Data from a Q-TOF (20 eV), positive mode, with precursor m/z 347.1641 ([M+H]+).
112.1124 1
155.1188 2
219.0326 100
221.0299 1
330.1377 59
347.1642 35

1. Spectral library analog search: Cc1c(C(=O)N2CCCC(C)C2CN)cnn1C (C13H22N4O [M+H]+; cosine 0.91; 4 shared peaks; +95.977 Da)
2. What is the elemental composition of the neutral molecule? C18H23ClN4O
3. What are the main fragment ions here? 330.1377 C18H21ClN3O+, 219.0326 C11H8ClN2O+
4. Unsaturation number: 9
5. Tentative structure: Cc1nn(-c2ccc(Cl)cc2)cc1C(=O)N1CCCC(C(C)N)C1
